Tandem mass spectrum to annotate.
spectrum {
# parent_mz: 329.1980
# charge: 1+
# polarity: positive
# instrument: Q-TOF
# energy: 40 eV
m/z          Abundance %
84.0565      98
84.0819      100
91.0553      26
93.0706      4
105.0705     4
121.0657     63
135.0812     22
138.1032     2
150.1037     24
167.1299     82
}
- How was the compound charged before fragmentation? [M+H]+
- Theoretical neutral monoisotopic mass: 328.1899
- Report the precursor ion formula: C18H25N4O2+
- Which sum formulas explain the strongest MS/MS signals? 167.1299 C8H15N4+; 150.1037 C8H12N3+; 135.0812 C9H11O+; 121.0657 C8H9O+; 93.0706 C7H9+; 91.0553 C7H7+; 84.0819 C5H10N+; 84.0565 C3H6N3+
- Neutral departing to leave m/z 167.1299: C10H10O2
- Suggest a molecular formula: C18H24N4O2
- Ring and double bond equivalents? 9
- Can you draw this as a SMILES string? COc1ccccc1CCC(=O)N1CCCCC1c1n[nH]c(C)n1
